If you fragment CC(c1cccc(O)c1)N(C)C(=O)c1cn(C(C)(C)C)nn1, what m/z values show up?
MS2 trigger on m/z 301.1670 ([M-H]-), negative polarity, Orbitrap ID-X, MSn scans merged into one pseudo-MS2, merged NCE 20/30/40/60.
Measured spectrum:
W [below 5%]: 65.9983 173.0480
M [5-30%]: 117.0346 118.0425 119.0500 144.0454 159.0688 201.0668 258.1370 301.1663
S [above 30% of base peak]: 216.1392 273.1606
